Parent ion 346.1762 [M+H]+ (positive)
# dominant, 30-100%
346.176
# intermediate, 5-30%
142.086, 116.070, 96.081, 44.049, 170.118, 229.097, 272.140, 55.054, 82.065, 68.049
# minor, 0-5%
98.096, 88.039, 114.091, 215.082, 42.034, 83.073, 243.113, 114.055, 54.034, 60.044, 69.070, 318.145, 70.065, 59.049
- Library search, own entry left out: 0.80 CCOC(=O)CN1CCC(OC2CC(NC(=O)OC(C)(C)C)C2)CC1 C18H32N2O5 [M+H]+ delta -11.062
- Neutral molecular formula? C18H23N3O4
- formula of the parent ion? C18H24N3O4+
- Which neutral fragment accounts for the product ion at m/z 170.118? C9H8N2O2
- What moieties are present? ester; imide; tertiary amine; urea; benzene ring; piperidine
- Write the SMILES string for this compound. CCOC(=O)CN1CCC(N2CC(=O)N(c3ccccc3)C2=O)CC1
- What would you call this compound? ethyl 2-(4-(2,4-dioxo-3-phenylimidazolidin-1-yl)piperidin-1-yl)acetate
- Instrument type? Orbitrap ID-X, MSn scans merged into one pseudo-MS2
- Which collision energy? merged NCE 20/40/45/60
